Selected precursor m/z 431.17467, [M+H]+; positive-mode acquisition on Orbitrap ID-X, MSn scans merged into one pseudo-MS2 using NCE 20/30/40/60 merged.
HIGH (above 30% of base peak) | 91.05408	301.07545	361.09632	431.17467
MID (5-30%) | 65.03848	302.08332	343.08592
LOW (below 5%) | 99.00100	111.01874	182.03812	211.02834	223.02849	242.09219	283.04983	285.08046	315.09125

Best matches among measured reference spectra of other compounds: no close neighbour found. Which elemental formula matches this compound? C21H26N4O4S. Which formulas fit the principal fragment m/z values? 361.09632 C16H17N4O4S+, 343.08592 C16H15N4O3S+, 301.07545 C14H13N4O2S+, 91.05408 C7H7+, 65.03848 C5H5+. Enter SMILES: CCCCCOC(=O)CSc1nc2c(c(=O)n(Cc3ccccc3)c(=O)n2C)n1C.
